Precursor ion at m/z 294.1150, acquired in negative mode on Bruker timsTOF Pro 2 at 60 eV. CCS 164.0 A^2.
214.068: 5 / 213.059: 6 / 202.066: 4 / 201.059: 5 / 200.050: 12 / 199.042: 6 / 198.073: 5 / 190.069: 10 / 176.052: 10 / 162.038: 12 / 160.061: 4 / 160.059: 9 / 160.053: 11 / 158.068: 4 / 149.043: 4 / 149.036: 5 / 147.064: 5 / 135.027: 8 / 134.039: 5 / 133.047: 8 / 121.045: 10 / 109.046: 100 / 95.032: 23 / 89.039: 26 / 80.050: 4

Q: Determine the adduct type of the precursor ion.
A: [M-H]-
Q: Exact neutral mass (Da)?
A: 295.1220
Q: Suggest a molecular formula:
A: C15H18FNO4
Q: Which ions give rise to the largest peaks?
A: 190.069 C11H9FNO-; 176.052 C10H7FNO-; 162.038 C9H5FNO-; 160.059 C10H7FN-; 135.027 C8H4FO-; 109.046 C7H6F-; 95.032 C6H4F-; 89.039 C7H5-
Q: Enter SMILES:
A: COCC1(C(=O)O)CCCN1C(=O)c1cc(F)ccc1C
Q: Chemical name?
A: 1-(5-fluoro-2-methylbenzoyl)-2-(methoxymethyl)pyrrolidine-2-carboxylic acid
